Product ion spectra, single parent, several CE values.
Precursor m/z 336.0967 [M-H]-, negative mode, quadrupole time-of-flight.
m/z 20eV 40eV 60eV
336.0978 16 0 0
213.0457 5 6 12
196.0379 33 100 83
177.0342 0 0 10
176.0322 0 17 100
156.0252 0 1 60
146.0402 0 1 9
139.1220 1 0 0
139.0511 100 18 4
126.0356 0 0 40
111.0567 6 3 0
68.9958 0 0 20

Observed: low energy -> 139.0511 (C6H7N2O2-) base peak; high energy -> 176.0322 (C10H4F2N-) base peak.
Q: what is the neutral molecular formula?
C16H14F3N3O2
Proposed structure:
O=C(CNC(=O)c1cnc2ccccc2c1C(F)(F)F)NC1CC1
Name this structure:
N-cyclopropyl-2-{[4-(trifluoromethyl)quinolin-3-yl]formamido}acetamide
